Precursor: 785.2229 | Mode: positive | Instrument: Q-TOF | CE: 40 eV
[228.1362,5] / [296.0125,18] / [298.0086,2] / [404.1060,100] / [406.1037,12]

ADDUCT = [2M+Na]+
FORMULA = C19H24ClNO3S
SMILES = CC(C)(C(=O)N1CC2(CCC2)C1C1CC1)S(=O)(=O)c1ccc(Cl)cc1
NAME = 2-(4-chlorobenzenesulfonyl)-1-{1-cyclopropyl-2-azaspiro[3.3]heptan-2-yl}-2-methylpropan-1-one
